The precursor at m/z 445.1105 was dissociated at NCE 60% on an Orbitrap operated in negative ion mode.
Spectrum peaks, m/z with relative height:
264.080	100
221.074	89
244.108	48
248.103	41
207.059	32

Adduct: [M-H]-. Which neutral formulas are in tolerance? C27H15FN4O2 (-0.3 ppm), C21H23ClN4O3S (-0.4 ppm), C14H22F4N6O2S2 (-0.9 ppm), C17H21F2N4O6P (+2.5 ppm), C18H24ClFN4O4S (-2.9 ppm); 158 CHNOPSFCl formulas within 5 ppm. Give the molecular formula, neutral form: C21H23ClN4O3S. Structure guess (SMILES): CCCc1cnc2c(c1SCC(=O)NCc1ccccc1Cl)c(=O)n(C)c(=O)n2C.
